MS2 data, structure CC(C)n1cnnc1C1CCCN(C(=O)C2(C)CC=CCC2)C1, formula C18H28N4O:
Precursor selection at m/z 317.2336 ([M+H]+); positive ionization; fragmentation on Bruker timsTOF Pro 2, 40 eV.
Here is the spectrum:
67.0553 (7%) / 93.0705 (5%) / 95.0860 (100%) / 124.0876 (36%) / 151.0984 (6%) / 153.1141 (68%) / 166.1346 (8%) / 195.1609 (51%)
